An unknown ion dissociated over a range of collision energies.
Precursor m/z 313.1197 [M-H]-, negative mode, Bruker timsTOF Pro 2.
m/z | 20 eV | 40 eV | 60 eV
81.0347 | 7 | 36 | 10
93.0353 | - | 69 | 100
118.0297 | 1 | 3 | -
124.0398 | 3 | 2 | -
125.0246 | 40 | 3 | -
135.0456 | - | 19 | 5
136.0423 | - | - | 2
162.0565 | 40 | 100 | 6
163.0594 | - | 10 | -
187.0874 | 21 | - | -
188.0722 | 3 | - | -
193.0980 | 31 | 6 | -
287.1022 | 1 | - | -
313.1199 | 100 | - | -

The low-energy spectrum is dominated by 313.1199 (C17H17N2O4-), the high-energy spectrum by 93.0353 (C6H5O-).
1. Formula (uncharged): C17H18N2O4
2. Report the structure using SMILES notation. Cc1ccoc1C(=O)N1CCN(C(=O)c2ccccc2O)CC1
